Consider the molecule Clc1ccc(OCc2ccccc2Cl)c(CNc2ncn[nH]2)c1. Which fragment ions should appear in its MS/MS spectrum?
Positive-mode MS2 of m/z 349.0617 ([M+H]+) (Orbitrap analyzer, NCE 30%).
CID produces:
- 85.0506   2% <C2H5N4+>
- 97.0506   6% <C3H5N4+>
- 125.0150   100% <C7H6Cl+>
- 141.0099   5% <C7H6ClO+>
- 209.0588   48% <C9H10ClN4+>
- 224.0461   3% <C9H9ClN4O+>
- 265.0182   4% <C14H11Cl2O+>
